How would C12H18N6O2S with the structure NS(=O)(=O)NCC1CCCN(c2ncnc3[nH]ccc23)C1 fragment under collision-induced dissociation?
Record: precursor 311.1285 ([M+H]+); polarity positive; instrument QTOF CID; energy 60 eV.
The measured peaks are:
{"ions": [[92.0375, 60], [93.0452, 101], [107.0485, 75], [118.0406, 741, "C6H4N3+"], [119.0479, 385], [120.0557, 210, "C6H6N3+"], [132.0563, 71, "C7H6N3+"], [133.0640, 191], [134.0658, 163], [135.0672, 158, "C6H7N4+"], [146.0719, 96, "C8H8N3+"], [147.0674, 750, "C7H7N4+"], [159.0675, 277, "C8H7N4+"], [161.0828, 999, "C8H9N4+"], [172.0750, 41], [173.0828, 649, "C9H9N4+"], [187.0988, 166, "C10H11N4+"], [201.1141, 321, "C11H13N4+"], [203.1299, 91, "C11H15N4+"], [215.1299, 80, "C12H15N4+"]]}
